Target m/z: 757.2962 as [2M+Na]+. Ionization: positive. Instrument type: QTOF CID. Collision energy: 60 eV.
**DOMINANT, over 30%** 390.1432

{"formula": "C20H21N3O4"}
